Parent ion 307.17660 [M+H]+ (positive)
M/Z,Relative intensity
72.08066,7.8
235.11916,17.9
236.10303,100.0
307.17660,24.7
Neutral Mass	306.1692
Candidate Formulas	C15H22N4O3 (+0.4 ppm), C15H30O2S2 (+2.0 ppm), C10H22F4N4O2 (+4.7 ppm); 9 CHNOPSFCl formulas within 5 ppm
Formula	C15H22N4O3
Groups	alcohol, pyridine, pyrimidine
Smiles	CCc1cnc2c(c1NC(CC)CO)c(=O)n(C)c(=O)n2C
Instrument	Orbitrap ID-X
Collision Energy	NCE 30%
